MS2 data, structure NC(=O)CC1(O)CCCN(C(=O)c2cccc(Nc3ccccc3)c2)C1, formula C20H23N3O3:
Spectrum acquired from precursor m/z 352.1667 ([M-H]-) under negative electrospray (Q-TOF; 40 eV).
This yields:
TALL [above 30% of base peak] at m/z 293.131 [C18H17N2O2-].
MEDIUM [5-30%] at m/z 275.119 [C18H15N2O-] / 250.076 [C15H10N2O2-] / 210.093 [C14H12NO-] / 168.081 [C12H10N-].
SHORT [below 5%] at m/z 291.114 [C18H15N2O2-] / 223.088 [C14H11N2O-].
Collision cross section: 196.4
